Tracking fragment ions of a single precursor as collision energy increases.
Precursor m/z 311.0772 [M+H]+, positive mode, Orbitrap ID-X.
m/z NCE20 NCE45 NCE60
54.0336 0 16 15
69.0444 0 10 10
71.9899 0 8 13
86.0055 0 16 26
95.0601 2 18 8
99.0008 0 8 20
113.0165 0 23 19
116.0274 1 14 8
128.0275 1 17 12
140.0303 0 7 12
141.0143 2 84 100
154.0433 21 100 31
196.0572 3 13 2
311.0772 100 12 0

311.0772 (C13H13F2N4OS+) dominates at low energy and 141.0143 (C7H3F2O+) at high energy.
{"formula": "C13H12F2N4OS", "name": "2,6-Difluoro-N-[1-(5-methyl-1,3,4-thiadiazol-2-yl)azetidin-3-yl]benzamide", "smiles": "Cc1nnc(N2CC(NC(=O)c3c(F)cccc3F)C2)s1"}
